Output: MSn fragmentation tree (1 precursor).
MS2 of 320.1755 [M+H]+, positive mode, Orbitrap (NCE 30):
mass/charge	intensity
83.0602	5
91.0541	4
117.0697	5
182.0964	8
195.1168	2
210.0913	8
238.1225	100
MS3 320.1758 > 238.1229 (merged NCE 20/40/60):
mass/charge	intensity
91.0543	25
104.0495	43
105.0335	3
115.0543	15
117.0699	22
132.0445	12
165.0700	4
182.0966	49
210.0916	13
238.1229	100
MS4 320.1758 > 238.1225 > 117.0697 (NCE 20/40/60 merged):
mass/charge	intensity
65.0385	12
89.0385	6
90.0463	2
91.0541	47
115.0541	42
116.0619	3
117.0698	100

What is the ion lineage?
C20H22N3O+ -(C4H6N2)-> C16H16NO+
Top-ranked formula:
C20H21N3O
Class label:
Benzene and substituted derivatives / Diphenylmethanes
Compound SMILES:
n1(CCC(C(N)=O)(c2ccccc2)c2ccccc2)ccnc1C
Name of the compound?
Imidafenacin
